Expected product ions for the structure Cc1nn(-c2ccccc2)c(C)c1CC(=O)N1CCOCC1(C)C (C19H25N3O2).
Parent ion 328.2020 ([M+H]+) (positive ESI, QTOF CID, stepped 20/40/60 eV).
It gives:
{"mz_array": [130.0656, 143.0734, 144.0812, 185.1083, 213.1027, 328.2028],
 "intensity_array": [7, 5, 18, 76, 7, 100],
 "ann": ["", "", "", "C12H13N2+", "C13H13N2O+", "C19H26N3O2+"]}
CCS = 185.8
